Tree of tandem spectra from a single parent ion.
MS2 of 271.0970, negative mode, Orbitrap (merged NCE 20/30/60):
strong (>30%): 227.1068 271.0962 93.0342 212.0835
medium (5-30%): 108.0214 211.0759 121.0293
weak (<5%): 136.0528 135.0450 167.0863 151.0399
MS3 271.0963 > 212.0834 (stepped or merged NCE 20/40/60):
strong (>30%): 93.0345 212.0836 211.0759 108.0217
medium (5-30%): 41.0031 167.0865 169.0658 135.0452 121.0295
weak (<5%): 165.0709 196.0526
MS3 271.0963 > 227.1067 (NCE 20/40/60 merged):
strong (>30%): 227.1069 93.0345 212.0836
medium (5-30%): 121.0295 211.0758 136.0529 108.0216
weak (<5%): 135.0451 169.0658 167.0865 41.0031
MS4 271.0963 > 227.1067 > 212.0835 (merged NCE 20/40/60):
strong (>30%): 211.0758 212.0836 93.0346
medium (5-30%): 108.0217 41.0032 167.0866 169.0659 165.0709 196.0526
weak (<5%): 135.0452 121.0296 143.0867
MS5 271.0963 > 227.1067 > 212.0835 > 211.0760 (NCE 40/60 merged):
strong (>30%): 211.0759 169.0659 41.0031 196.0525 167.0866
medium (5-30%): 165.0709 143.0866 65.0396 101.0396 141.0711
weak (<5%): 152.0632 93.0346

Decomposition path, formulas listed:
C16H15O4- -(C2H3O2)-> C14H12O2-
C16H15O4- -(CO2)-> C15H15O2- -(CH3)-> C14H12O2- -(H)-> C14H11O2-
Precursor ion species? [M-H]-
Identify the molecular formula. C16H16O4
Class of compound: Phenylpropanoids and polyketides > Stilbenes
SMILES: COc1cc(O)c(C(=O)O)c(CCc2ccccc2)c1
